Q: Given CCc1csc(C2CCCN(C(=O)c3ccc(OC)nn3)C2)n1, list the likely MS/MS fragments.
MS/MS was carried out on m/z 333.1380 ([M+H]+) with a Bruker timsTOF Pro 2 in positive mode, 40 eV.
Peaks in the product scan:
+++ (>30%) at m/z 180.0847 [C10H14NS+].
++ (5-30%) at m/z 109.0402 [C5H5N2O+]	137.0352 [C6H5N2O2+]	164.0537 [C9H10NS+]	165.0616 [C9H11NS+].
+ (<5%) at m/z 126.0380 [C6H8NS+]	151.0457 [C8H9NS+]	168.0846 [C9H14NS+].
CCS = 172.4
